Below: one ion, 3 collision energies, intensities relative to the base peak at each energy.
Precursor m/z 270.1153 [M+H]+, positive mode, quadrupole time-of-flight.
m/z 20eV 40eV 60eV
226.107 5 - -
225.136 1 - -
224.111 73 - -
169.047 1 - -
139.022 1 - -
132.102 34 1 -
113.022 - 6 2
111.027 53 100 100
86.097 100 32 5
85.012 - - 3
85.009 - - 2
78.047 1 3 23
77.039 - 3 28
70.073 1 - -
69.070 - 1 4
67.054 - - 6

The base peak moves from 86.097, C5H12N+, at the lowest energy to 111.027, C6H7S+, at the highest.
{"fragments": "224.111 C12H18NOS+; 132.102 C6H14NO2+; 111.027 C6H7S+; 86.097 C5H12N+; 78.047 C6H6+; 77.039 C6H5+", "formula": "C13H19NO3S", "smiles": "c1(CC(=O)NC(C(=O)O)C(C)CC)ccc(C)s1"}
